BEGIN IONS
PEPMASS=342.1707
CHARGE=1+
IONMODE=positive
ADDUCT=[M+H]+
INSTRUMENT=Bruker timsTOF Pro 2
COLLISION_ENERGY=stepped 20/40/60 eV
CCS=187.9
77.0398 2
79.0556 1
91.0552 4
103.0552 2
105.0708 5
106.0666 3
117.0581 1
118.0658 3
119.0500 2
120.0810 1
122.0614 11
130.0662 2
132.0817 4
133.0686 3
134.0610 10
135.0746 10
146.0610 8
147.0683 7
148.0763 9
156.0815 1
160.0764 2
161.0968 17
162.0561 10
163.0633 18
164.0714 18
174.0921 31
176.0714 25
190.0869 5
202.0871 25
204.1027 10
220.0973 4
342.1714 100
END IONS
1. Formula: C20H23NO4
2. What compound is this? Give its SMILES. CCc1ccc(OCC(O)COc2ccc3c(c2)CCC(=O)N3)cc1
3. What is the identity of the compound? 6-[3-(4-ethylphenoxy)-2-hydroxypropoxy]-1,2,3,4-tetrahydroquinolin-2-one
